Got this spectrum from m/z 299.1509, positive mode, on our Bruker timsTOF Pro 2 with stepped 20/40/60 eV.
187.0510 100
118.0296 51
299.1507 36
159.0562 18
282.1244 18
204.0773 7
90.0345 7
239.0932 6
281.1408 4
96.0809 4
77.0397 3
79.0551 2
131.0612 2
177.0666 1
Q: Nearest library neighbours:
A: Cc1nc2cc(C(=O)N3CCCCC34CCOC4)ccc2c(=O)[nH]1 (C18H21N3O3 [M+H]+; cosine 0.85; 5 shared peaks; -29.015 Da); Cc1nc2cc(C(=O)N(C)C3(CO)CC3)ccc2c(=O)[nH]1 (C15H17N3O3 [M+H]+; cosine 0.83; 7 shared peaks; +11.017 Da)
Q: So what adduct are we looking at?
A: [M+H]+
Q: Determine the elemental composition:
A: C16H18N4O2
Q: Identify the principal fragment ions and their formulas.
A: 282.1244 C16H16N3O2+; 281.1408 C16H17N4O+; 239.0932 C13H11N4O+; 204.0773 C10H10N3O2+; 187.0510 C10H7N2O2+; 159.0562 C9H7N2O+; 96.0809 C6H10N+
Q: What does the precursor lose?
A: H3N (ammonia) to 282.1244, H2O (water) to 281.1408
Q: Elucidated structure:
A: Cc1nc2cc(C(=O)N3CC4CCC4(N)C3)ccc2c(=O)[nH]1
